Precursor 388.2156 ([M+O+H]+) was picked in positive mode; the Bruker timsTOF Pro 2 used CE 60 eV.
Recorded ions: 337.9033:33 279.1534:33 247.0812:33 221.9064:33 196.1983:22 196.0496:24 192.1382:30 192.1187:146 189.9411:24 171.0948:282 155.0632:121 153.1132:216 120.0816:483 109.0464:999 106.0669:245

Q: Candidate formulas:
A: C22H30ClN3 (+1.6 ppm), C20H26FN5O (+3.4 ppm), C16H35Cl2N3O2 (+7.5 ppm), C15H35ClN3O3P (+8.0 ppm), C12H25F4N9 (-9.4 ppm); 40 CHNOPSFCl formulas within 10 ppm
Q: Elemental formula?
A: C20H26FN5O
Q: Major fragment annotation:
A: 192.1187 C12H15FN+; 153.1132 C7H13N4+; 109.0464 C7H6F+
Q: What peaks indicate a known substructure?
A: 109.0464 = fluorobenzyl
Q: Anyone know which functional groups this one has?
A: amide, tertiary amine, benzene ring, piperidine, aryl fluoride
Q: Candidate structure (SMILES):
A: O=C(NCc1nnc2n1CCCC2)C1CCCCN1Cc1ccc(F)cc1
